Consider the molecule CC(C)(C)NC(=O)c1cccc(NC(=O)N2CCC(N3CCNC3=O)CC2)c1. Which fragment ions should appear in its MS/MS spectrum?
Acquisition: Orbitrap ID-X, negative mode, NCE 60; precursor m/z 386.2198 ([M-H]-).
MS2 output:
M/Z | I
41.998 | 100
44.998 | 8
85.040 | 14
92.050 | 54
118.029 | 18
125.108 | 3
168.114 | 15
170.097 | 6
191.119 | 5
207.092 | 2
217.098 | 16
